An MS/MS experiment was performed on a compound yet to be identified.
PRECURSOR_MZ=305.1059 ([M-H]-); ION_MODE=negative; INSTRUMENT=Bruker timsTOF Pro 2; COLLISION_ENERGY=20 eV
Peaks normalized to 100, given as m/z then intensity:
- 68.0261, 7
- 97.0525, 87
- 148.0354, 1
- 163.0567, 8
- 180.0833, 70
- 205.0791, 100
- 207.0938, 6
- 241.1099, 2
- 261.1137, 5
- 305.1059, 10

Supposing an [M-H]- ion, M works out to 305.1059 + 1.0073 = 306.1132 Da.
Elemental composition C14H15FN4O3 (+1.2 ppm, RDBE 9), picked from 47 formulas within 10 ppm.
Here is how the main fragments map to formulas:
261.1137 C13H14FN4O-, loss of carbon dioxide (CO2)
180.0833 C10H11FNO-, loss of C4H3N3O2
163.0567 C10H8FO-, loss of C4H6N4O2
68.0261 C2H2N3-, loss of C12H12FNO3
Bond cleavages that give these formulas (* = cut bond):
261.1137 *Cn1cnc(NC(=O)CC(C)c2ccc(F)cc2)n1
180.0833 *NC(=O)CC(C)c1ccc(F)cc1
163.0567 *C(=O)CC(C)c1ccc(F)cc1
68.0261 *c1ncn(*)n1
Verdict: 2-{3-[3-(4-fluorophenyl)butanamido]-1H-1,2,4-triazol-1-yl}acetic acid, formula C14H15FN4O3, SMILES CC(CC(=O)Nc1ncn(CC(=O)O)n1)c1ccc(F)cc1.
